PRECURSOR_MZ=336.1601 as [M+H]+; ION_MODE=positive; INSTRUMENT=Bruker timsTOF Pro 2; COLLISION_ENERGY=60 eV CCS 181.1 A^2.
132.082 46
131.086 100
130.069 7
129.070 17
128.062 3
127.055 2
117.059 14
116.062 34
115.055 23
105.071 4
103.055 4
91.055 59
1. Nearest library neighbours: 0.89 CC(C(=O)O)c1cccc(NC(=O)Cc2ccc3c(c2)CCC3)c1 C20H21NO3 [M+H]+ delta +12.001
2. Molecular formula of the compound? C21H21NO3
3. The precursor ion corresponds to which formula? C21H22NO3+
4. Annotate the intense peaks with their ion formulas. 132.082 C9H10N+, 131.086 C10H11+, 91.055 C7H7+
5. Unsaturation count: 12
6. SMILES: O=C(O)C1CCN(C(=O)Cc2ccc3c(c2)CCC3)c2ccccc21
7. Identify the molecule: 1-[2-(2,3-dihydro-1H-inden-5-yl)acetyl]-1,2,3,4-tetrahydroquinoline-4-carboxylic acid
